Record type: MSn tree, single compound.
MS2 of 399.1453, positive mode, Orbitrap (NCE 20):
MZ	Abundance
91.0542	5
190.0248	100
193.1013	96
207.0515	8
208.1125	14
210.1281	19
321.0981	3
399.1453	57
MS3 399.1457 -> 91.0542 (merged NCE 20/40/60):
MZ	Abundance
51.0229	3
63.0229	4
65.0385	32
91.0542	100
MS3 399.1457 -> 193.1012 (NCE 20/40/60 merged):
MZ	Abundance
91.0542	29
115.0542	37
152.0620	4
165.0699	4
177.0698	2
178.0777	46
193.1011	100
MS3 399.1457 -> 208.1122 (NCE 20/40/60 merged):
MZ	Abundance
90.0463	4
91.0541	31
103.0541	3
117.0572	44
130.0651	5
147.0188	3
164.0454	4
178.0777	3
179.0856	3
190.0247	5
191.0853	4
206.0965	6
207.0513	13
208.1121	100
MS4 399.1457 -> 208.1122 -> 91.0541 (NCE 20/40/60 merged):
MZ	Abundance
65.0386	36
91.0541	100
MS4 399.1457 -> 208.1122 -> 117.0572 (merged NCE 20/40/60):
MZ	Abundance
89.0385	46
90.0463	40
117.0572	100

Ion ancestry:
C23H19N4O3+ -(C16H12N4O3)-> C7H7+
C23H19N4O3+ -(C8H6N4O3)-> C15H13+
C23H19N4O3+ -(C8H5N3O3)-> C15H14N+ -(C8H7N)-> C7H7+
C23H19N4O3+ -(C8H5N3O3)-> C15H14N+ -(C7H7)-> C8H7N+
Adduct: [M+H]+
Formula: C23H18N4O3
Smiles: O=C(c1cnc2[nH]c(=O)[nH]c(=O)c2c1)N1Cc2ccccc2C(c2ccccc2)C1
